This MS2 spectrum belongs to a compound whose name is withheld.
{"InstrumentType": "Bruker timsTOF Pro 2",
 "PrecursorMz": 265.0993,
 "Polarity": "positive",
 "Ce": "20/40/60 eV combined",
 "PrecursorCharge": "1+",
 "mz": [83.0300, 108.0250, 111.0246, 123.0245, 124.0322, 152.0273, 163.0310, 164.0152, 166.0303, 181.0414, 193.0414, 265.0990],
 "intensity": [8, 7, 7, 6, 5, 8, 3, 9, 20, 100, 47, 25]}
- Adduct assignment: [M+H]+
- Suggest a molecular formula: C13H13FN2O3
- What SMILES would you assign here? O=c1c2c(F)ccc(O)c2cnn1C1CCOCC1
